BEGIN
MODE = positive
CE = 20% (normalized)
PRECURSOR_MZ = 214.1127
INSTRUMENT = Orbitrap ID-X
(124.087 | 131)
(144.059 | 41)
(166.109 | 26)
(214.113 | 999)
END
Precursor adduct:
[M+H]+
Elemental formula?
C8H15N5S
Based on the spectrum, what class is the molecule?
1,3,5-triazines
Present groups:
thioether
Putative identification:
Simetryn
SMILES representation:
CCNc1nc(NCC)nc(SC)n1
